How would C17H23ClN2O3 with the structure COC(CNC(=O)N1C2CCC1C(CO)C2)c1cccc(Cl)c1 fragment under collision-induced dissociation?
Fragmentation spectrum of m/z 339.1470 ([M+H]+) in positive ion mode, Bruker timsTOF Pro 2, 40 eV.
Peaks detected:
65.0388 29 C5H5+
67.0548 316 C5H7+
77.0391 230 C6H5+
81.0707 111 C6H9+
82.0655 60 C5H8N+
91.0547 326 C7H7+
93.0703 999 C7H9+
110.0966 84 C7H12N+
111.0809 464 C7H11O+
118.0655 66 C8H8N+
119.0730 120 C8H9N+
128.1075 390 C7H14NO+
136.0754 35 C8H10NO+
154.0421 394 C8H9ClN+
154.0864 79 C8H12NO2+
162.0105 20 C9H5ClN+
